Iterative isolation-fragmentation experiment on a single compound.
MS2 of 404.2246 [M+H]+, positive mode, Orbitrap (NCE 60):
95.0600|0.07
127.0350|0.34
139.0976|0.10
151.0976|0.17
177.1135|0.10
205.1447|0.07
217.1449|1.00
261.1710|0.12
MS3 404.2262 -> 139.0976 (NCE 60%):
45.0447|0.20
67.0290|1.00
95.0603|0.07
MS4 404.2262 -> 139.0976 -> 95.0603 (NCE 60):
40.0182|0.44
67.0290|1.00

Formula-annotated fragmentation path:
C21H28F2N5O+ -(C15H17F2NO)-> C6H11N4+ -(CH4N2)-> C5H7N2+
Q: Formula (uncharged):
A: C21H27F2N5O
Q: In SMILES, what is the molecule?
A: CCNc1cc(N2CCCC(CCC(=O)NCc3cc(F)cc(F)c3)C2)ncn1
